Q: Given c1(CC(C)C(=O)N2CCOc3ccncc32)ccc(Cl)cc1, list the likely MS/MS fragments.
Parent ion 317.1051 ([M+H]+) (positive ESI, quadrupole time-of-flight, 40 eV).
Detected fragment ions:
> 30 % | 137.071
5–30 % | 70.029 / 95.037 / 121.040 / 125.016 / 135.056 / 136.063
≤ 5 % | 109.053 / 119.061 / 153.047 / 317.106
